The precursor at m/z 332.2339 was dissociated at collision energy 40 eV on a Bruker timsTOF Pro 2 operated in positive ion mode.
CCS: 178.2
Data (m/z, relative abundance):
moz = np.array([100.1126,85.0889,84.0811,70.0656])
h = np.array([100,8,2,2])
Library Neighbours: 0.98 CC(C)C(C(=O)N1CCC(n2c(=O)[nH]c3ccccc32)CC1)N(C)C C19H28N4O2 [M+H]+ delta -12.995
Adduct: [M+H]+
Neutral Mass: 331.2260
Formula: C19H29N3O2
Fragments: 100.1126 C6H14N+, 85.0889 C5H11N+
Diagnostic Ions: 70.0656 = pyrrolinium (proline/pyrrolidine immonium)
Smiles: CC(C)C(C(=O)NCC1CC(=O)N(C)C1c1ccccc1)N(C)C
Name: (2R)-2-(dimethylamino)-3-methyl-N-[(1-methyl-5-oxo-2-phenylpyrrolidin-3-yl)methyl]butanamide
